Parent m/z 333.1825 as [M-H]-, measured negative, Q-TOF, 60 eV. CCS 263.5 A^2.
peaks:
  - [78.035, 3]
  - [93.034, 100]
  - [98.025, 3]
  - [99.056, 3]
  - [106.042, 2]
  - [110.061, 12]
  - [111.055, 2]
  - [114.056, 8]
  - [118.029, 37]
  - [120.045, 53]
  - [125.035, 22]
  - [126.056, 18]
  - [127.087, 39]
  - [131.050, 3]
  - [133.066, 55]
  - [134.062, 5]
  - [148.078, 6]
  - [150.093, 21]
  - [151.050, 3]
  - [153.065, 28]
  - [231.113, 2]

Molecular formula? C18H26N2O4
Report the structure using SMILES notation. CCOc1ccccc1C(CC)NC(=O)CN1CCCC1C(=O)O
